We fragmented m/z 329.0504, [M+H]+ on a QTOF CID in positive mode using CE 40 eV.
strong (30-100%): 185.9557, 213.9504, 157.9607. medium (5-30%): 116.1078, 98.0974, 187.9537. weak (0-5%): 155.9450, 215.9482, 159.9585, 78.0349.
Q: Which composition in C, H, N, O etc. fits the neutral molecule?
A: C13H17BrN2O3
Q: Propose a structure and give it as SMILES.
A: c1c(Br)ccc(=O)n1CC(=O)N1CCCC(O)CC1
